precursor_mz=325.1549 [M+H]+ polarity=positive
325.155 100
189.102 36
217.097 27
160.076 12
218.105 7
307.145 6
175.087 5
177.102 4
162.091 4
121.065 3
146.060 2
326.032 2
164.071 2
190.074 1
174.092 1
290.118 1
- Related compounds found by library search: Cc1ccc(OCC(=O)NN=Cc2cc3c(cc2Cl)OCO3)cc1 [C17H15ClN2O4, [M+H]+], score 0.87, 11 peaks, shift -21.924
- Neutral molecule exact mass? 324.1474
- Candidate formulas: C11H22ClFN6O2 (-0.2 ppm), C10H22FN6O3P (+0.4 ppm), C19H20N2O3 (+0.7 ppm), C12H20N8OS (-1.4 ppm); 23 CHNOPSFCl formulas within 5 ppm
- Anyone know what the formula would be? C19H20N2O3
- How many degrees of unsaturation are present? 11
- Candidate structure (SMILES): Cc1ccc(OCC(=O)NN=C2CCOc3c(C)cccc32)cc1
- Instrument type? Orbitrap ID-X
- Collision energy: 20% (normalized)
